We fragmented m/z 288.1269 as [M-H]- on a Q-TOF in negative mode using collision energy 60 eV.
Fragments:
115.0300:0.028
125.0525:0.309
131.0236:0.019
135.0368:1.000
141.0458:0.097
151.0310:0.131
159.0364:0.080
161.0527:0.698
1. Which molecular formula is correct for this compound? C14H16FN5O
2. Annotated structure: CCc1nc(CN2CCC(=O)Nc3cc(F)ccc32)n[nH]1
